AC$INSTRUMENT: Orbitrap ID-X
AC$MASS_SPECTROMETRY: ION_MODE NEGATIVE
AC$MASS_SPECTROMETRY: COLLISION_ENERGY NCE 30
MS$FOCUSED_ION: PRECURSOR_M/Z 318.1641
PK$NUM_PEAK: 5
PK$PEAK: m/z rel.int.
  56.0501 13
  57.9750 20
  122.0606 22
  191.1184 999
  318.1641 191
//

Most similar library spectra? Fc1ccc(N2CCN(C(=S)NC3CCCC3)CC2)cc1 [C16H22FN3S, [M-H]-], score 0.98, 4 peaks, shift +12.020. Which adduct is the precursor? [M-H]-. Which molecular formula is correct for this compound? C17H25N3OS. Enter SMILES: COc1cccc(N2CCN(C(=S)NC3CCCC3)CC2)c1.
